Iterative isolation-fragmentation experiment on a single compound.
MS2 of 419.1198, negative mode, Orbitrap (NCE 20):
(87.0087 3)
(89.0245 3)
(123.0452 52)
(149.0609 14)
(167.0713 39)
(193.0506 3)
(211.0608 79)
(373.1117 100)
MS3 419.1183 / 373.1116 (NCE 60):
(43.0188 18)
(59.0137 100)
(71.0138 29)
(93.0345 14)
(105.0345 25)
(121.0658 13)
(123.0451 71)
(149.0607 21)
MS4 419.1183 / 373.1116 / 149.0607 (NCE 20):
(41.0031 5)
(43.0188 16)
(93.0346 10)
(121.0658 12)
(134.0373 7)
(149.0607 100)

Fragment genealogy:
C17H23O12-, minus CH2O2 gives C16H21O10-, minus C7H12O8 gives C9H9O2-
adduct	[M+HCOO]-
formula	C16H22O10
class	Prenol lipids / Terpene glycosides
name	Geniposidic acid
smiles	O=C(O)C1=COC(OC2OC(CO)C(O)C(O)C2O)C2C(CO)=CCC12
reported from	Eucommia ulmoides, Gardenia jasminoides and others
